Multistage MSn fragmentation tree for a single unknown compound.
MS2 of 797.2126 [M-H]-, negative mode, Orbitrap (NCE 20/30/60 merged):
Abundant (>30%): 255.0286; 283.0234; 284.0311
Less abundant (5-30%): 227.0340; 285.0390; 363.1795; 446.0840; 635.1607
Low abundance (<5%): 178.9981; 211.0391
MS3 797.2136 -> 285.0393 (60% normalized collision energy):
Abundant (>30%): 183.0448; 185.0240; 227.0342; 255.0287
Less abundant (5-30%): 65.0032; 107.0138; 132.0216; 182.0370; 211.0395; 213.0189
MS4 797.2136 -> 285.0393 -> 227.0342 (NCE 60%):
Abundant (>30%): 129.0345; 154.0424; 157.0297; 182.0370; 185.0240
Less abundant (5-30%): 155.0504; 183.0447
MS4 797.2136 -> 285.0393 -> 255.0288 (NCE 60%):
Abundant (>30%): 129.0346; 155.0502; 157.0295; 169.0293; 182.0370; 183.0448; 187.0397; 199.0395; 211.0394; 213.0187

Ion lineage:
C35H41O21- -(C20H32O15)-> C15H9O6- -(C2H2O2)-> C13H7O4-
C35H41O21- -(C20H32O15)-> C15H9O6- -(CH2O)-> C14H7O5-
Give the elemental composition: C35H42O21. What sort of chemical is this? Flavonoids / Flavonoid glycosides. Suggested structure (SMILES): O(CC1OC(Oc2c(-c3ccc(O)cc3)oc3cc(OC4OC(CO)C(O)C(O)C4O)cc(O)c3c2=O)C(OC2OC(C)C(O)C(O)C2O)C(O)C1O)C(C)=O.
